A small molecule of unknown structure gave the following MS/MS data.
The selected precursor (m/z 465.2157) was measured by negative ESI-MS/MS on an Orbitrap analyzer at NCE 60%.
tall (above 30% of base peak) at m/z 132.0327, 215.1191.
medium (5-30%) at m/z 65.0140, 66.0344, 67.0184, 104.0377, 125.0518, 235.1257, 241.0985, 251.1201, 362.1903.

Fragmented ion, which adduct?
[M-H]-
Give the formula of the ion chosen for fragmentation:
C23H26FN8O2-
Which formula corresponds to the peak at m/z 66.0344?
C4H4N-
Identify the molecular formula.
C23H27FN8O2
Predicted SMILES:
c1cc(N2CCC(C(=O)Nc3ccc(F)c(NC(=O)C4CCCCC4)c3)CC2)nn2nnnc12
